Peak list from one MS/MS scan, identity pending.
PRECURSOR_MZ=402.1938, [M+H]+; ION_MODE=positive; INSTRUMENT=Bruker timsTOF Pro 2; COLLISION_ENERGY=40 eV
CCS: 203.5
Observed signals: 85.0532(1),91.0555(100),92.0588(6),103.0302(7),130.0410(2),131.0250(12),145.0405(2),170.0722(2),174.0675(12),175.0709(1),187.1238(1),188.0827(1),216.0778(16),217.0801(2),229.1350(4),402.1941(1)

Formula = C23H23N5O2
Smiles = Cc1c(C2COCCN2C(=O)c2ccc(C#N)cn2)c(C)nn1Cc1ccccc1
